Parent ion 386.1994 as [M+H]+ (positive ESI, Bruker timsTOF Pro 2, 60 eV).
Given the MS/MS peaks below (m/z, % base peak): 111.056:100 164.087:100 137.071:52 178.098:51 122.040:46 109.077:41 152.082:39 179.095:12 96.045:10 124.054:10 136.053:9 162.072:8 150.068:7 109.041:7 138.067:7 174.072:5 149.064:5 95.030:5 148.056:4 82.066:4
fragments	164.087 C10H11FN+, 137.071 C7H9N2O+, 111.056 C5H7N2O+
formula	C20H24FN5O2
rdbe	11
groups	lactam; methoxy; tertiary amine; aniline nitrogen; benzene ring; piperazine; pyrimidine
name	1-(2-fluorophenyl)-3-[4-(6-methoxypyrimidin-4-yl)piperazin-1-yl]piperidin-2-one
smiles	c1(F)ccccc1N1CCCC(N2CCN(c3cc(OC)ncn3)CC2)C1=O
